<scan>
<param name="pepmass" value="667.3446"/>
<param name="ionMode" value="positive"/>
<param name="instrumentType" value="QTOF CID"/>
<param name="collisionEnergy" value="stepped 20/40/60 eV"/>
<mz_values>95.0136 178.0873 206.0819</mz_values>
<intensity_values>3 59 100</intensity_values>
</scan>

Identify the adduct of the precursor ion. [2M+H]+. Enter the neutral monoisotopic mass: 333.1689. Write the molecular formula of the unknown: C17H23N3O4. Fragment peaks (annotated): 206.0819 C11H12NO3+, 178.0873 C10H12NO2+, 95.0136 C5H3O2+. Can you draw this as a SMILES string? CCN1CCN(C(=O)C2CCCCN2C(=O)c2ccco2)CC1=O.
